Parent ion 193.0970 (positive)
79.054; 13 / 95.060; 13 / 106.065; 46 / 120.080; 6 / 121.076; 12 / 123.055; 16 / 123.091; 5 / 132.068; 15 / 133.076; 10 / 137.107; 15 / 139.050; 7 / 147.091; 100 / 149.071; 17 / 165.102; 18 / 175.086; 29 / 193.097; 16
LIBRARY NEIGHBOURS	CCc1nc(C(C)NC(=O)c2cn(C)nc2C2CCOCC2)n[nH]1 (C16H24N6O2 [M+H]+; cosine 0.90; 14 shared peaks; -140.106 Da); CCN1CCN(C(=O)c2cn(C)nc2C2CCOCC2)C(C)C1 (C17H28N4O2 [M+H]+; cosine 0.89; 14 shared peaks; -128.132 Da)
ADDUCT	[M+H-H2O]+
CANDIDATE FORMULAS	C8H16F2N2S (+0.3 ppm), C10H14N2O3 (-0.7 ppm), C5H15ClN6O (+3.3 ppm)
FORMULA	C10H14N2O3
FRAGMENTS	175.086 C10H11N2O+, 165.102 C9H13N2O+, 149.071 C8H9N2O+, 147.091 C9H11N2+, 106.065 C7H8N+
SMILES	Cn1cc(C(=O)O)c(C2CCOCC2)n1
INSTRUMENT	Orbitrap ID-X
COLLISION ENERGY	NCE 30%
